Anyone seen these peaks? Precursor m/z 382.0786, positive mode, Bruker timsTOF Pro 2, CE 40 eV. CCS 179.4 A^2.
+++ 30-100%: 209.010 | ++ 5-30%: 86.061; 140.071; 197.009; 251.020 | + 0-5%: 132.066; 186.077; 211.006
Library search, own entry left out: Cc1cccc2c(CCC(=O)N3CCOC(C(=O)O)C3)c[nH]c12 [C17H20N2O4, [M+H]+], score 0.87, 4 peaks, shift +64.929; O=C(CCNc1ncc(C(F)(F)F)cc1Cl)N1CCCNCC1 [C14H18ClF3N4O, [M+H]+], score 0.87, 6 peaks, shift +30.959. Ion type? [M+H]+. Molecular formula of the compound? C14H15ClF3N3O4. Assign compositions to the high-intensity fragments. 251.020 C9H7ClF3N2O+; 209.010 C7H5ClF3N2+; 197.009 C6H5ClF3N2+; 132.066 C5H10NO3+; 86.061 C4H8NO+. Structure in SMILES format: O=C(O)C1CN(C(=O)CCNc2ncc(C(F)(F)F)cc2Cl)CCO1.
